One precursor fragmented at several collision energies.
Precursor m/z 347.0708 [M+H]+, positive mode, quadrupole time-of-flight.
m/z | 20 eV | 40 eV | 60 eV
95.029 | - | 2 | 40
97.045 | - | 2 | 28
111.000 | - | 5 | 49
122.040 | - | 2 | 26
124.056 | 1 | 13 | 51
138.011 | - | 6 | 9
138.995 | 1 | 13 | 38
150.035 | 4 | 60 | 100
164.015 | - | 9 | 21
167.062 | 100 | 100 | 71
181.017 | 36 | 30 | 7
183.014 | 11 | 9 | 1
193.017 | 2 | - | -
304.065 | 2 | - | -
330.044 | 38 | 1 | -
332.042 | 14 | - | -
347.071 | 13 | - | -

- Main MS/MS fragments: 330.044 C16H10ClFN3O2+, 150.035 C8H5FNO+, 124.056 C7H7FN+, 122.040 C7H5FN+, 111.000 C6H4Cl+, 97.045 C6H6F+, 95.029 C6H4F+
- So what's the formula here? C16H12ClFN4O2
- What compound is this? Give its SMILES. NC(=O)c1ccc(NCc2nnc(-c3cccc(Cl)c3)o2)cc1F
- Name: 4-({[5-(3-chlorophenyl)-1,3,4-oxadiazol-2-yl]methyl}amino)-2-fluorobenzamide
